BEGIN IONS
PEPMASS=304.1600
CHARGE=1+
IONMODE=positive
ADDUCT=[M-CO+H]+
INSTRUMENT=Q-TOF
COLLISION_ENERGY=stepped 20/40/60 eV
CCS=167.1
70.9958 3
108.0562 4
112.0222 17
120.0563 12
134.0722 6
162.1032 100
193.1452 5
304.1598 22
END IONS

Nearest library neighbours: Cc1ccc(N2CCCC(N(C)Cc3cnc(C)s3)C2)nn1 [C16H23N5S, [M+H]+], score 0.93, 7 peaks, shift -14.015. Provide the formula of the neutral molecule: C16H21N5OS. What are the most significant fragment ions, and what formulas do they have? 162.1032 C9H12N3+, 134.0722 C7H8N3+, 112.0222 C5H6NS+, 108.0562 C5H6N3+. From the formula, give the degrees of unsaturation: 9. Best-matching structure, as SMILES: CCc1nc(NC(=O)N2CCN(c3ccccn3)CC2)sc1C.
